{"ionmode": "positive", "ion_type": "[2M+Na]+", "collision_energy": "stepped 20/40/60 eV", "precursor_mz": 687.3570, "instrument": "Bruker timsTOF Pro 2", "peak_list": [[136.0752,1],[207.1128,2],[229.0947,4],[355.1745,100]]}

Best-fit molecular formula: C17H24N4O3
Give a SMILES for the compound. COc1cccc(NC(=O)CN(C)Cc2nc(CC(C)C)no2)c1
